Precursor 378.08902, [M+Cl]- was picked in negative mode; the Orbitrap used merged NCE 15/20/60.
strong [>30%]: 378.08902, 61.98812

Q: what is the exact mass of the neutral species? 343.1200. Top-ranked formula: C17H18ClN5O.
